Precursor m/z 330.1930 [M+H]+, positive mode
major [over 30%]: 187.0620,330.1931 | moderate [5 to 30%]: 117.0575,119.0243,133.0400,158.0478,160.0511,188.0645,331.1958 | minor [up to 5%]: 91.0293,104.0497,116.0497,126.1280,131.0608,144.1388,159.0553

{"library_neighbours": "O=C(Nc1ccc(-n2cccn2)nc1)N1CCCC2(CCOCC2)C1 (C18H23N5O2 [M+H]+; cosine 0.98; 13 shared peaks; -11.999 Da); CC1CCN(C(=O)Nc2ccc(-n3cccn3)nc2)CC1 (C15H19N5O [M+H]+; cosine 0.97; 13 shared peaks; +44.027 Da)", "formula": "C17H23N5O2", "fragments": "187.0620 C9H7N4O+, 160.0511 C8H6N3O+, 133.0400 C7H5N2O+, 126.1280 C8H16N+, 119.0243 C6H3N2O+, 91.0293 C5H3N2+", "smiles": "CC1(C)CN(C(=O)Nc2ccc(-n3cccn3)nc2)CC(C)(C)O1", "instrument": "Bruker timsTOF Pro 2", "collision_energy": "stepped 20/40/60 eV", "ccs": "186.4"}
